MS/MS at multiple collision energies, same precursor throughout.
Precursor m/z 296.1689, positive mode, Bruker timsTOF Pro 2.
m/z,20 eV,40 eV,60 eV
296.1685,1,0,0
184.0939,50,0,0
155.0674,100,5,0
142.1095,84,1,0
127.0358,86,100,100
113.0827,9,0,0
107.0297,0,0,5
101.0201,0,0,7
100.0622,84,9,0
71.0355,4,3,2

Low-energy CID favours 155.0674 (C9H9F2+), whereas high-energy CID favours 127.0358 (C7H5F2+).
{"adduct": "[M+H]+", "formula": "C14H19F2N5", "smiles": "n1(C(C)C)nnnc1CNC(CC)c1cc(F)ccc1F"}
